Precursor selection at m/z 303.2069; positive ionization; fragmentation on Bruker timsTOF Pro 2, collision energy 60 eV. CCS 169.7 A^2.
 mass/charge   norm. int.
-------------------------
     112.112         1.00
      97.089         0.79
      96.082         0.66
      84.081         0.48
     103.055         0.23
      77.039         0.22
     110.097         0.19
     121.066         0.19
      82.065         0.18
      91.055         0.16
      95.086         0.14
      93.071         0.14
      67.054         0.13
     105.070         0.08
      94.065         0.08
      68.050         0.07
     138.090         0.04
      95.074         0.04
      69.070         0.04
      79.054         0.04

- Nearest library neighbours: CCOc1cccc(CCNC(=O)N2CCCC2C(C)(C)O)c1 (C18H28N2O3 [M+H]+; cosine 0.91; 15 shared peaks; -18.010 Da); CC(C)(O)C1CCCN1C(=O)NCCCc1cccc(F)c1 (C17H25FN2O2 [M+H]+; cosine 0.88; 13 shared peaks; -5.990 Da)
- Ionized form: [M+H-H2O]+
- What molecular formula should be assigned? C18H28N2O3
- Unsaturation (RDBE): 6
- Please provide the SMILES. CCOc1ccccc1CCNC(=O)N1CCCC1C(C)(C)O
- Give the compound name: N-[2-(2-ethoxyphenyl)ethyl]-2-(2-hydroxypropan-2-yl)pyrrolidine-1-carboxamide
